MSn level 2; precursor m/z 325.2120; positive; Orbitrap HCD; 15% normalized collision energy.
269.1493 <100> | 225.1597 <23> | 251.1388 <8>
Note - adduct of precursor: [M+H]+. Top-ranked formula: C17H28N2O4. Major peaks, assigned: 269.1493 C13H21N2O4+, 251.1388 C13H19N2O3+, 225.1597 C12H21N2O2+. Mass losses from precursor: C4H8 (butene) to 269.1493; C5H8O2 (a Boc group, as isobutene + CO2) to 225.1597. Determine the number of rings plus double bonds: 5. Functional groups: amide; carbamate; piperidine; pyrrolidine. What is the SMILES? CC(C)(C)OC(=O)N1CCCC(C(=O)N2CC3COCC3C2)C1.
